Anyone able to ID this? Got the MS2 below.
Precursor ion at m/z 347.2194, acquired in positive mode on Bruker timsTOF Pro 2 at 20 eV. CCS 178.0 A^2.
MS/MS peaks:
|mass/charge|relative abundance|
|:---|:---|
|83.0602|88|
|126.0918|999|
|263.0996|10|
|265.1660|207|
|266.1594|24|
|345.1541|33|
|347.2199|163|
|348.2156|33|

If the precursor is [M+H]+, then M = 347.2194 - 1.0073 = 346.2121 Da.
Neutral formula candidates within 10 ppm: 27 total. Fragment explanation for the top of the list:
C17H26N6O2 +1.2 ppm, 95%
C17H34N2OS2 +2.5 ppm, 95%
C12H27ClN10 +3.6 ppm, 95%
C16H30N2O6 +5.0 ppm, 95%
C15H25F3N6 +8.2 ppm, 95%
Peak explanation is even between C17H26N6O2 and C12H27ClN10. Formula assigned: C17H26N6O2 (+1.2 ppm, RDBE 8).
Assigned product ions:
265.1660 C13H21N4O2+, loss of C4H6N2
126.0918 C7H12NO+, loss of C10H15N5O
83.0602 C4H7N2+, loss of C13H20N4O2
ID: CCN1CCOC(CNC(=O)Cc2ccnn2C)C1c1nccn1C  FORMULA: C17H26N6O2
